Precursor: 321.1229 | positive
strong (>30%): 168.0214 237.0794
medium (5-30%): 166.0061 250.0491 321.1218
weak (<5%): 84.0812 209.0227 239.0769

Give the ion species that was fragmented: [M+H]+
Formula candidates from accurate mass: C14H17ClN6O (+1.2 ppm), C8H18F2N4O7 (+4.0 ppm), C12H21N2O6P (+5.9 ppm), C17H21O4P (-6.6 ppm), C16H26Cl2S (+7.5 ppm); 59 CHNOPSFCl formulas within 10 ppm
What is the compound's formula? C14H17ClN6O
Write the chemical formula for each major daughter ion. 250.0491 C10H9ClN5O+, 237.0794 C12H14ClN2O+, 168.0214 C8H7ClNO+, 166.0061 C8H5ClNO+
Resolved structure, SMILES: Cn1nnnc1CNc1ccc(Cl)cc1C(=O)N1CCCC1
MS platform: Bruker timsTOF Pro 2
Collision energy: 20 eV
Collision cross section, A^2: 244.5
